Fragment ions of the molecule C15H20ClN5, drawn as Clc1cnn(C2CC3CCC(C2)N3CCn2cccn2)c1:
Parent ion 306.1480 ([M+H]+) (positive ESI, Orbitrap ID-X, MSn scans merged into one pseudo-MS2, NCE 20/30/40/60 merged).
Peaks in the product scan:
44.0494 : 0.02 = C2H6N+, 56.0493 : 0.04, 65.0384 : 0.03 = C5H5+, 67.0540 : 0.22 = C5H7+, 68.0493 : 0.02 = C4H6N+, 80.0492 : 0.03 = C5H6N+, 82.0649 : 0.02 = C5H8N+, 91.0540 : 0.17 = C7H7+, 93.0696 : 0.25 = C7H9+, 94.0649 : 0.07 = C6H8N+, 95.0601 : 0.03 = C5H7N2+, 108.0805 : 0.04 = C7H10N+, 109.1009 : 0.02 = C8H13+, 111.0552 : 0.03, 136.1119 : 0.74 = C9H14N+, 204.1496 : 0.72 = C12H18N3+, 238.1106 : 0.36 = C12H17ClN3+, 306.1480 : 1.00 = C15H21ClN5+
